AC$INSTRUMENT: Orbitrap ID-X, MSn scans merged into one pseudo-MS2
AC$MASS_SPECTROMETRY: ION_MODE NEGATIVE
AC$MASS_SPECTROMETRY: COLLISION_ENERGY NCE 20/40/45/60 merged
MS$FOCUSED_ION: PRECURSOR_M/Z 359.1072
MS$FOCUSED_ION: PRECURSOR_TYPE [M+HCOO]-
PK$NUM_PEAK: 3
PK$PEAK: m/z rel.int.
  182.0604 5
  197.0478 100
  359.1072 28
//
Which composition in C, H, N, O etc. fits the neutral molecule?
C17H18N2O2S
